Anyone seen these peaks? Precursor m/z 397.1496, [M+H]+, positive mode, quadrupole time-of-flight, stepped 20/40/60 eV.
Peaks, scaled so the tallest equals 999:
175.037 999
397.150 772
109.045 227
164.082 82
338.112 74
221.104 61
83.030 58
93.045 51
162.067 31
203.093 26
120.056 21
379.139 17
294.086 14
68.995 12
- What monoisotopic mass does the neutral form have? 396.1409
- Which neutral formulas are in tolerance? C15H28F4O3S2 (+1.8 ppm), C12H21F5N4O5 (-2.2 ppm), C18H19F3N4O3 (+3.5 ppm), C12H28Cl2F2N6S (-4.6 ppm), C14H23F6N2O2P (+5.5 ppm); 146 CHNOPSFCl formulas within 10 ppm
- Empirical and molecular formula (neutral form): C18H19F3N4O3
- Structure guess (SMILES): CN(Cc1cccc(OC(F)(F)F)c1)C(=O)c1ccnc(N2CCOCC2)n1
- Library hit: N-methyl-2-(morpholin-4-yl)-N-{[3-(trifluoromethoxy)phenyl]methyl}pyrimidine-4-carboxamide
